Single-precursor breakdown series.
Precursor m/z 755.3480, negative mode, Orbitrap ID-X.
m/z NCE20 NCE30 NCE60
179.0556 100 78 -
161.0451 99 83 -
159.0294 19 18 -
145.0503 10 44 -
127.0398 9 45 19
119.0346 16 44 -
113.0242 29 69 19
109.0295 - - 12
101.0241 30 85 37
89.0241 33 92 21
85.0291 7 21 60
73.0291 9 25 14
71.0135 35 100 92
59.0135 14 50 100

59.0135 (C2H3O2-) becomes the base peak at high energy, while 179.0556 (C6H11O6-) holds that role at low energy.
Name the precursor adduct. [M+HCOO]-
Give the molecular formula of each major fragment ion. 179.0556 C6H11O6-; 161.0451 C6H9O5-; 159.0294 C6H7O5-; 145.0503 C6H9O4-; 127.0398 C6H7O3-; 119.0346 C4H7O4-; 113.0242 C5H5O3-; 109.0295 C6H5O2-
Which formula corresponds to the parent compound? C36H54O14
SMILES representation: COC1C(O)C(OC2CCC3(C=O)C(CCC4C3CCC3(C)C(C5=CC(=O)OC5)CCC43O)C2)OC(C)C1OC1OC(CO)C(O)C(O)C1O
Name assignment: Boivinide A
Taxa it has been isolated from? Strophanthus boivinii, Apocynum cannabinum
